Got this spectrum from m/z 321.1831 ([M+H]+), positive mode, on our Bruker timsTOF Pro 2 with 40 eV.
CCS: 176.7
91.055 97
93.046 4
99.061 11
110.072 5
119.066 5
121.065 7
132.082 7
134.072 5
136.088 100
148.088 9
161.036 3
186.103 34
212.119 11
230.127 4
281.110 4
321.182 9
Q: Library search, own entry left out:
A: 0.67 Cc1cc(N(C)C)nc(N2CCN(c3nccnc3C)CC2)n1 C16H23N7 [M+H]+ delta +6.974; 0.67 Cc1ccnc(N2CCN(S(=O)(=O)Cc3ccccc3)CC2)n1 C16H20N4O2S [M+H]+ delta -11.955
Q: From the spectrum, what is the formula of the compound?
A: C18H20N6
Q: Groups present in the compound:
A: benzene ring; pyrimidine
Q: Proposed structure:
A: Cc1ccnc(N2CCn3c(CCc4ccccc4)nnc3C2)n1
